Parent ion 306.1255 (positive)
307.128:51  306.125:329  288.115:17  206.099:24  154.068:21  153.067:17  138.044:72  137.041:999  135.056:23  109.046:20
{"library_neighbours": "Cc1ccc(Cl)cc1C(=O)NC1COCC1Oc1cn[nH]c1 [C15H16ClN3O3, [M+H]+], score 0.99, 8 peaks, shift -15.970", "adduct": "[M+H]+", "neutral_mass": "305.1176", "formula": "C15H16FN3O3", "precursor_ion": "C15H17FN3O3+", "fragments": "137.041 C8H6FO+", "smiles": "Cc1cc(C(=O)NC2COCC2Oc2cn[nH]c2)ccc1F", "instrument": "Bruker timsTOF Pro 2", "collision_energy": "20 eV", "ccs": "166.4"}
